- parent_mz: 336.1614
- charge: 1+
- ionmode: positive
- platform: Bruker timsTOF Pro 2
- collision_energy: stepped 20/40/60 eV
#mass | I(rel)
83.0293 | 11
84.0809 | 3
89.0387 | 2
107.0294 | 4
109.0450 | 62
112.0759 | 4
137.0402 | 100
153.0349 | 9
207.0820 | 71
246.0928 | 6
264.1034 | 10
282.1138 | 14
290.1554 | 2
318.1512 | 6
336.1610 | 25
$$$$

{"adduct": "[M+H]+", "formula": "C18H22FNO4", "smiles": "O=C(O)C1CCCN(C(=O)c2ccc(F)c(COCC3CC3)c2)C1"}
